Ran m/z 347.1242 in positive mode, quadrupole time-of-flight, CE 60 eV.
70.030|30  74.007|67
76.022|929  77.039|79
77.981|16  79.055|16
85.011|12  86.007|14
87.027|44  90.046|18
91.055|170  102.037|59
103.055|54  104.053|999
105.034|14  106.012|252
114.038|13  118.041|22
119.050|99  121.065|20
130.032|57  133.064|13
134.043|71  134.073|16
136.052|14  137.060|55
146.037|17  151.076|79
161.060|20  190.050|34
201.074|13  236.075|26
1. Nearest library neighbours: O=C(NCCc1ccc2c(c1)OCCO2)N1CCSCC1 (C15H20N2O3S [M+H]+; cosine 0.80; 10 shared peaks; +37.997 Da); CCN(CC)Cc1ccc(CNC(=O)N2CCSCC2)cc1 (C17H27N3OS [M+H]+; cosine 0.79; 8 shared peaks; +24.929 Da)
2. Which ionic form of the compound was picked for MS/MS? [M+H]+
3. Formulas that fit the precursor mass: C13H15ClN10 (-0.1 ppm), C15H20F2N2O3S (+1.9 ppm), C15H15FN6O3 (-5.9 ppm), C13H19F5N2OS (+9.0 ppm); 90 CHNOPSFCl formulas within 10 ppm
4. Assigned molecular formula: C15H20F2N2O3S
5. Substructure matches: methoxy, urea, thioether, benzene ring
6. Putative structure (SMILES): COc1ccc(CCNC(=O)N2CCSCC2)cc1OC(F)F
